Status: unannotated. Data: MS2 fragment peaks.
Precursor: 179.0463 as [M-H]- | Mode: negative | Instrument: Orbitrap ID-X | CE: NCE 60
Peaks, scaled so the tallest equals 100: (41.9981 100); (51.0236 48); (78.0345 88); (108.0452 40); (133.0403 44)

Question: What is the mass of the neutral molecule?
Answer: 180.0535
Question: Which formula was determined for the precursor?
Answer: C8H7N2O3-
Question: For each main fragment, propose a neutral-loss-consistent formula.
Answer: 133.0403 C7H5N2O-; 78.0345 C5H4N-; 41.9981 CNO-
Question: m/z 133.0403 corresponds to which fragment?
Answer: C7H5N2O-
Question: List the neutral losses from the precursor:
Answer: CH2O2 (formic acid (or H2O + CO)) to 133.0403
Question: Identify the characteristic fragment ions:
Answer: 41.9981 = cyanate
Question: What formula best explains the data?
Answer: C8H8N2O3
Question: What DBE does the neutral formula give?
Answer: 6
Question: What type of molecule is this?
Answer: Organic acids and derivatives > Carboxylic acids and derivatives > Amino acids, peptides, and analogues
Question: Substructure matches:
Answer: carboxylic acid, amide, pyridine
Question: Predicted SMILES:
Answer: C(NC(=O)c1cccnc1)C(=O)O
Question: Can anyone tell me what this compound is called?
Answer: Nicotinuric acid
